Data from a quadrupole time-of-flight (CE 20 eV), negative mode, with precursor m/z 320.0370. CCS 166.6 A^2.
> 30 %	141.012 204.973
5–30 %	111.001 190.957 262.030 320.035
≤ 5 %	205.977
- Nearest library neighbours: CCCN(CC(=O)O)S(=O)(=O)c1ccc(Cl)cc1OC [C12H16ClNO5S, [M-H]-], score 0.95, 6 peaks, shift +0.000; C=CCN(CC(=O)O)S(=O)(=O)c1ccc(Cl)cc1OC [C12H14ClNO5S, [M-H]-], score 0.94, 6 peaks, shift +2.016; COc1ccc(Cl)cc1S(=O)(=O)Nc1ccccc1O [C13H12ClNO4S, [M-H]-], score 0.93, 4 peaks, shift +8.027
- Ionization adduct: [M-H]-
- Candidate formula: C12H16ClNO5S
- Degrees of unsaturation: 5
- SMILES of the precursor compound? c1c(Cl)ccc(OC)c1S(=O)(=O)N(CCC)CC(=O)O
